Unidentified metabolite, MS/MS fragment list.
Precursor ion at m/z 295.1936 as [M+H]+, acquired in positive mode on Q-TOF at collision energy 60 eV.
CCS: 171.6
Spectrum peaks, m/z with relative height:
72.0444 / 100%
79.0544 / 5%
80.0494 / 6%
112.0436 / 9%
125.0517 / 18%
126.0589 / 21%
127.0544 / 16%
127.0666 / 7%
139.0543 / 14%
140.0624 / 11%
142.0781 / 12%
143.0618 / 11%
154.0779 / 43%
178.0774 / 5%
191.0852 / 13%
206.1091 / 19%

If [M+H]+ is correct, the neutral compound is 295.1936 - 1.0073 = 294.1863 Da.
The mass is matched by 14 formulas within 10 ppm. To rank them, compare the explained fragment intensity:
C15H23FN4O +2.5 ppm, 86%
C18H22N4 +6.4 ppm, 82%
C10H26N6O2S +8.6 ppm, 82%
C15H23FN4O accounts for m/z 126.0589 as C6H7FN2+, something the runner-up C18H22N4 cannot do.
Fragment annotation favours C15H23FN4O, with a +2.5 ppm error and RDBE of 6.
Observed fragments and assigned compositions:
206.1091 C11H13FN3+, loss of C4H11NO
154.0779 C7H9FN3+, loss of C8H15NO
142.0781 C6H9FN3+, loss of C9H15NO
140.0624 C6H7FN3+, loss of C9H17NO
127.0666 C6H8FN2+, loss of C9H16N2O
126.0589 C6H7FN2+, loss of C9H17N2O
125.0517 C6H6FN2+, loss of C9H18N2O
112.0436 C5H5FN2+, loss of C10H19N2O
72.0444 C3H6NO+, loss of C12H18FN3
Fragment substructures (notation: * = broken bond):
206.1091 *C1CCN(c2ncnc(CC)c2F)CC1
142.0781 *N(*)c1ncnc(CC)c1F
140.0624 *N(*)c1ncnc(CC)c1F
127.0666 *c1ncnc(CC)c1F
Note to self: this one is CCc1ncnc(N2CCC(CC(=O)N(C)C)CC2)c1F, C15H23FN4O.
